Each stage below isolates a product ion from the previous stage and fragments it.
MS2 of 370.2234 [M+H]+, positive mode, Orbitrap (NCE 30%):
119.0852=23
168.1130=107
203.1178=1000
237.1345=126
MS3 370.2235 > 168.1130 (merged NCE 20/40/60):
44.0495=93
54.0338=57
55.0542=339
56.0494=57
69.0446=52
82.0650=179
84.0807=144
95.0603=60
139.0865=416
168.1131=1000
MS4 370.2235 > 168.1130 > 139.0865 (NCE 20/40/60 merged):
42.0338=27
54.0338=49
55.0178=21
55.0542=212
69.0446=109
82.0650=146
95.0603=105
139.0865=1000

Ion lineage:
C20H28N5O2+ -(C12H14N2O)-> C8H14N3O+ -(CH3N)-> C7H11N2O+
What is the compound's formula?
C20H27N5O2
Give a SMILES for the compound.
Cc1noc(C2CCCN(C(=O)NCCN3CCc4ccccc4C3)C2)n1
